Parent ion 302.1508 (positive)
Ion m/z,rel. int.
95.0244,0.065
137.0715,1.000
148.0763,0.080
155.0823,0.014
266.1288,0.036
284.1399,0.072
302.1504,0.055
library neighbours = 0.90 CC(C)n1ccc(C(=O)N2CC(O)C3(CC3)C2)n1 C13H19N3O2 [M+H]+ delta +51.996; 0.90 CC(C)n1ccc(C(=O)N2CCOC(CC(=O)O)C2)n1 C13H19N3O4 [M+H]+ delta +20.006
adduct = [M+H]+
candidate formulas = C16H19N3O3 (+2.9 ppm), C13H23ClF3NO (+5.0 ppm), C11H20ClN7O (+5.8 ppm), C9H16FN9O2 (+8.1 ppm); 30 CHNOPSFCl formulas within 10 ppm
formula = C16H19N3O3
neutral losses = H2O (water) to 284.1399
smiles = CC(C)n1ccc(C(=O)Nc2cccc(CCC(=O)O)c2)n1
instrument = Bruker timsTOF Pro 2
collision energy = 20 eV
ccs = 172.6
